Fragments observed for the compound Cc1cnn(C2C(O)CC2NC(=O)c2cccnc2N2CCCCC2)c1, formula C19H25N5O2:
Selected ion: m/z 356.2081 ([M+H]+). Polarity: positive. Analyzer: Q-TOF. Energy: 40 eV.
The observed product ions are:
mass 133.0767 | int 9 | ion C8H9N2+ / mass 135.0561 | int 3 | ion C7H7N2O+ / mass 147.0562 | int 2 | ion C8H7N2O+ / mass 147.0925 | int 3 | ion C9H11N2+ / mass 161.0716 | int 41 | ion C9H9N2O+ / mass 171.0926 | int 16 | ion C11H11N2+ / mass 189.1030 | int 100 | ion C11H13N2O+
